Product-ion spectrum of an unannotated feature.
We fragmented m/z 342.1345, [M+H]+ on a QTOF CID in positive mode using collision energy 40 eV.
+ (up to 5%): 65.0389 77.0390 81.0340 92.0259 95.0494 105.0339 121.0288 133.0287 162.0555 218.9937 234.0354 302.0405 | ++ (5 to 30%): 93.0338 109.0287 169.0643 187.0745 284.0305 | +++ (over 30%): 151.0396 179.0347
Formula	C19H19NO5
Groups	carboxylic acid; amide; benzene ring; pyrrolidine
Smiles	O(CC(=O)O)c1cccc(C(=O)N2CCC(Oc3ccccc3)C2)c1
Name	2-{3-[(3R)-3-phenoxypyrrolidine-1-carbonyl]phenoxy}acetic acid
